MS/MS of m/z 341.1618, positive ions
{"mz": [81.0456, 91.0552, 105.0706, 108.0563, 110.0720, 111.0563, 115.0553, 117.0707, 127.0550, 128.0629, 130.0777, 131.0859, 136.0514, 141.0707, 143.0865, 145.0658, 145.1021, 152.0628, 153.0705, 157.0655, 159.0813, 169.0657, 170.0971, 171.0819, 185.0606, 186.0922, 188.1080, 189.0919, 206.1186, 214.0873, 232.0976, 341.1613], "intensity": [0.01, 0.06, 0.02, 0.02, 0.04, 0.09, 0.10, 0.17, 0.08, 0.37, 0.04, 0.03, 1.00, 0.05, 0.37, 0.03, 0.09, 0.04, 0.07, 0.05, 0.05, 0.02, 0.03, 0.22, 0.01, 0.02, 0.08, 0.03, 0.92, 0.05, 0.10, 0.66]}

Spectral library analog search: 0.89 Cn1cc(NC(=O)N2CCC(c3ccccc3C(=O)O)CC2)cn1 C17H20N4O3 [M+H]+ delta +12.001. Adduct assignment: [M+H]+. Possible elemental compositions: C18H20N4O3 (+2.9 ppm), C16H30Cl2O3 (-7.9 ppm), C15H22ClFN6 (-9.8 ppm); 48 CHNOPSFCl formulas within 10 ppm. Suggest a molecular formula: C18H20N4O3. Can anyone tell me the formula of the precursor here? C18H21N4O3+. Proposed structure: C1CN(C(=O)Nc2ccnnc2C)CCC1c1ccccc1C(=O)O. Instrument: Bruker timsTOF Pro 2. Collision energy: 20/40/60 eV combined. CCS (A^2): 187.9.
